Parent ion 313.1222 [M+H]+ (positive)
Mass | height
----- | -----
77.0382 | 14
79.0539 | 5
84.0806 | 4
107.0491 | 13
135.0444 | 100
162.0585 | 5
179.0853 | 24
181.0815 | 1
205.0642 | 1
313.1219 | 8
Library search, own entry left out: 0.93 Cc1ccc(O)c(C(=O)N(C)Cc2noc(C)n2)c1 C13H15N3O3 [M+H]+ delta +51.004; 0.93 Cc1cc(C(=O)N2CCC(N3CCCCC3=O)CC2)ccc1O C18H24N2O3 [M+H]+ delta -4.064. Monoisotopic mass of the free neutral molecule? 312.1144. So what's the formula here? C14H20N2O4S. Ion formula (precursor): C14H21N2O4S+. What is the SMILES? Cc1ccc(C(=O)NCC2CCN(S(C)(=O)=O)C2)c(O)c1. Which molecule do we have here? 2-hydroxy-N-[(1-methanesulfonylpyrrolidin-3-yl)methyl]-4-methylbenzamide. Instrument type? Bruker timsTOF Pro 2. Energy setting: 20/40/60 eV combined. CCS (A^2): 168.2.
